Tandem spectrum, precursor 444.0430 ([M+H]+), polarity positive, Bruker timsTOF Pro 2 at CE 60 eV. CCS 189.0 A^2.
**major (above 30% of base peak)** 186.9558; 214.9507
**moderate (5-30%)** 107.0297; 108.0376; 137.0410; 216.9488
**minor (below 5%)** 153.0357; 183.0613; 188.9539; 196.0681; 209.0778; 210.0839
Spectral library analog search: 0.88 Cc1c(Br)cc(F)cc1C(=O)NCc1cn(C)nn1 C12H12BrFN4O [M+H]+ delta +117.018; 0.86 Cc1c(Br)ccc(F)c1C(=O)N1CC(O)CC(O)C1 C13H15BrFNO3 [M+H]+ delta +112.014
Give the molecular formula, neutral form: C19H17BrF3NO3
Can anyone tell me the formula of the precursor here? C19H18BrF3NO3+
What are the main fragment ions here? 214.9507 C8H5BrFO+, 186.9558 C7H5BrF+, 107.0297 C7H4F+
Suggested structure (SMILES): Cc1ccc(F)c(C(=O)N2CCOC(c3cccc(OC(F)F)c3)C2)c1Br
